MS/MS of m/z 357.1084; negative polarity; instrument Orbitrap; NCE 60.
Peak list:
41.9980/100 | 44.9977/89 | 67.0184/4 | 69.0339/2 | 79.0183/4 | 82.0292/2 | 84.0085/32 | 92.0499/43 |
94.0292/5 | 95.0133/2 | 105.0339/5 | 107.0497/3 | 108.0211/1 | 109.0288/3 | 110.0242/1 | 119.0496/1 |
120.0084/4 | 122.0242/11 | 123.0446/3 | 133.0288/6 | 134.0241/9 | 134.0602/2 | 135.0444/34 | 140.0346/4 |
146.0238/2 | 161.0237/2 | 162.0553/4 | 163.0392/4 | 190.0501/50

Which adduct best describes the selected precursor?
[M+HCOO]-
Formula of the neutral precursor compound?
C17H16N2O4
Putative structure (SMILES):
O=C(NCC(O)c1ccc(-c2ccco2)o1)Nc1ccccc1
